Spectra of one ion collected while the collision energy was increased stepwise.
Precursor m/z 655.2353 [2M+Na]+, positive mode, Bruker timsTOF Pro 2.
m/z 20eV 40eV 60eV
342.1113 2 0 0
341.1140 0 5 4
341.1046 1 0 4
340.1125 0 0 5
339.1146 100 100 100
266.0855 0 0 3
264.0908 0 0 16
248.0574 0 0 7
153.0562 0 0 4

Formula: C17H20N2O2S
Smiles: CC(=O)NCCC(=O)NC(Cc1ccccc1)c1cccs1
